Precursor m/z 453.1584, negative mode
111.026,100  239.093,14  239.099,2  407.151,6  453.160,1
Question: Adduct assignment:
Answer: [M+HCOO]-
Question: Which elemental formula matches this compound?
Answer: C22H21FN4O3
Question: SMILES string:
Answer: Cc1cc(C)cc(-n2ncc3c(=O)n(CC(O)COc4ccc(F)cc4)cnc32)c1
Question: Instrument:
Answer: Bruker timsTOF Pro 2
Question: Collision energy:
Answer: 20/40/60 eV combined
Question: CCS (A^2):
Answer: 213.3
